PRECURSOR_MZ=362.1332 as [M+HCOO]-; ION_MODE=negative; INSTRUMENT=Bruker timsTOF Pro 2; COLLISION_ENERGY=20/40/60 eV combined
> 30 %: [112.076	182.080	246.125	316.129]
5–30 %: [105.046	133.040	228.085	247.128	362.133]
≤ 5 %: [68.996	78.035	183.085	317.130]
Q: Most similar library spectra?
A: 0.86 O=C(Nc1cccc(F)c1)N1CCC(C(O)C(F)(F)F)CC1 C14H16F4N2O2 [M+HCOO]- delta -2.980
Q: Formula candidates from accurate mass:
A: C14H18F3N3O2 (-0.4 ppm), C14H24ClN3OS (+6.7 ppm), C12H17F6N3 (+7.3 ppm); 37 CHNOPSFCl formulas within 10 ppm
Q: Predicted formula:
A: C14H18F3N3O2
Q: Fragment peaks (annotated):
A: 316.129 C14H17F3N3O2-; 246.125 C13H16N3O2-; 182.080 C7H11F3NO-; 133.040 C7H5N2O-; 112.076 C6H10NO-
Q: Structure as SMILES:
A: O=C(NCc1cccnc1)N1CCC(C(O)C(F)(F)F)CC1
